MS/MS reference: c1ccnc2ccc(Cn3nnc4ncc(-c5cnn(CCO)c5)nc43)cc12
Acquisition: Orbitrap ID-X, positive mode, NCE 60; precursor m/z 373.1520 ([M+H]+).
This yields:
143.0728/0.29 (C10H9N+)
142.0650/1.00 (C10H8N+)
141.0573/0.03 (C10H7N+)
115.0541/0.04
